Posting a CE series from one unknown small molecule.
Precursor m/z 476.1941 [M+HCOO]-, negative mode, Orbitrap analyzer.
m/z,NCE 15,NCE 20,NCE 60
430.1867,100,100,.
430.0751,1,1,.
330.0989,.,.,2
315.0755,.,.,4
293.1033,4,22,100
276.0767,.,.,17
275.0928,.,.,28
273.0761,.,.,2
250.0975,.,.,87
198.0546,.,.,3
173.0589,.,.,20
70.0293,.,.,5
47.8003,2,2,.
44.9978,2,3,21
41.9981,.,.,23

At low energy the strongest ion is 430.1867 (C24H24N5O3-), but at high energy 293.1033 (C16H13N4O2-) outgrows it.
Question: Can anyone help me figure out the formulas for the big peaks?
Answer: 430.1867 C24H24N5O3-; 293.1033 C16H13N4O2-; 276.0767 C16H10N3O2-; 250.0975 C15H12N3O-; 173.0589 C9H7N3O-; 41.9981 CNO-
Question: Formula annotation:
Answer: C24H25N5O3
Question: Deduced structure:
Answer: C=CC(=O)N1CCCC(n2nc(-c3ccc(Oc4ccccc4)cc3)c(C(N)=O)c2N)C1
Question: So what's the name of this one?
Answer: Btk inhibitor 2
